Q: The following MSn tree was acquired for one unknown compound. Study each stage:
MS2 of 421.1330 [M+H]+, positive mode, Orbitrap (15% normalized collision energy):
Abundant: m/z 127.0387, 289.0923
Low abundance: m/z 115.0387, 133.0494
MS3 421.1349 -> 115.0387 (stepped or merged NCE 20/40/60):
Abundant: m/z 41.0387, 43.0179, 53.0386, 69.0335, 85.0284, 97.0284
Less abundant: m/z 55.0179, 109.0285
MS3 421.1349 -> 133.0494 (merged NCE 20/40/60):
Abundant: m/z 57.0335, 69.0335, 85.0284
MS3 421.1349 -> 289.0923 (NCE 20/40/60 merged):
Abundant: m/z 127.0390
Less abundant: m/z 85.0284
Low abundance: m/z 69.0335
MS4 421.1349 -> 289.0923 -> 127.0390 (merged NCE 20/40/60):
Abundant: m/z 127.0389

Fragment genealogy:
C17H25O12+ -(C12H18O9)-> C5H7O3+
C17H25O12+ -(C12H16O8)-> C5H9O4+
C17H25O12+ -(C5H8O4)-> C12H17O8+ -(C6H10O5)-> C6H7O3+
Best-fit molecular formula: C17H24O12. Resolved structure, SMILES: Cc1occc(=O)c1OC1OC(COC2OCC(O)(CO)C2O)C(O)C(O)C1O.
